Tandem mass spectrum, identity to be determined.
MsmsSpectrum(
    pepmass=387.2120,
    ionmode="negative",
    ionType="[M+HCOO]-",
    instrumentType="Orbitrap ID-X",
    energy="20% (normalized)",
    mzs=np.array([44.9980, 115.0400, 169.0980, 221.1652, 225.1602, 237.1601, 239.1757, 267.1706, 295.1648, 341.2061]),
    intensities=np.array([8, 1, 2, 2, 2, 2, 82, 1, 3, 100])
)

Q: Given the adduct [M+HCOO]-, what is the neutral mass? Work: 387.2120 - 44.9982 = 342.2138 Da.
Filtering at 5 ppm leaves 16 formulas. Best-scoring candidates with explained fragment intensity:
C10H27FN8O4 -0.4 ppm, 99%
C18H31FN2OS -0.9 ppm, 100%
C11H31N6O4P -1.9 ppm, 98%
C17H30N2O5 -4.9 ppm, 100%
Tied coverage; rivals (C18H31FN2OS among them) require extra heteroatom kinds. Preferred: C17H30N2O5, -4.9 ppm, RDBE 4.
Reading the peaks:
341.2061 C17H29N2O5-, loss of formic acid from the adduct (CH2O2)
239.1757 C13H23N2O2-, loss of C5H8O5
44.9980 CHO2-, loss of C17H30N2O5
On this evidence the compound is Aloxistatin (C17H30N2O5), SMILES CCOC(=O)C1OC1C(=O)NC(CC(C)C)C(=O)NCCC(C)C.
What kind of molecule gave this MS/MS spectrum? Oxirane carboxylic acids and derivatives
